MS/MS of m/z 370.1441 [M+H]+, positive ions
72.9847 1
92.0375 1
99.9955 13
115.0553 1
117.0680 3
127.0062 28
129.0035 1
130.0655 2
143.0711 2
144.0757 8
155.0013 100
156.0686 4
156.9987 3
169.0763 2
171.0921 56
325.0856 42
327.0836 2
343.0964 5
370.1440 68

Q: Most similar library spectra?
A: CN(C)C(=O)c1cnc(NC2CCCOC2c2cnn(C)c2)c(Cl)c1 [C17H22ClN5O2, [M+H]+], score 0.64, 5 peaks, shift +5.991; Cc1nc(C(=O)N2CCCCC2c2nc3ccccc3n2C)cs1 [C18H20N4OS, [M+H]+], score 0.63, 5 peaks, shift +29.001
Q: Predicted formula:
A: C19H20ClN5O
Q: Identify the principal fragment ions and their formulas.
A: 325.0856 C17H14ClN4O+; 171.0921 C11H11N2+; 155.0013 C6H4ClN2O+
Q: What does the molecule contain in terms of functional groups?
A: amide, benzene ring, pyridine, imidazole, aryl chloride
Q: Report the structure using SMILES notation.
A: CC(Nc1ncc(C(=O)N(C)C)cc1Cl)c1cccc(-n2ccnc2)c1
Q: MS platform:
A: Bruker timsTOF Pro 2
Q: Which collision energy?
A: stepped 20/40/60 eV
Q: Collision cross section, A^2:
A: 183.3
